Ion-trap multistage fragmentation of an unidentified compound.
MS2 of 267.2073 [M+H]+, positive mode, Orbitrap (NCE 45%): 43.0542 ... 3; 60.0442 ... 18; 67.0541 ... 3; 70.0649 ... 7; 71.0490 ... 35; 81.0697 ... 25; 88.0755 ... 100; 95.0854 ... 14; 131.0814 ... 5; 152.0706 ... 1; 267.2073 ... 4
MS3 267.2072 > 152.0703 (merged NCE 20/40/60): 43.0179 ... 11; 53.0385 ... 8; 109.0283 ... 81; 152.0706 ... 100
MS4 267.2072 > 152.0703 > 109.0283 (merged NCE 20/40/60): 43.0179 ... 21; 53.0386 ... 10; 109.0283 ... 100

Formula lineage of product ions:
C15H27N2O2+ -(C7H17N)-> C8H10NO2+ -(C2H5N)-> C6H5O2+
1. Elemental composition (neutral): C15H26N2O2
2. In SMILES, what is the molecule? O=C(NC1CCOC1)NC1CCC2CCCCC2C1
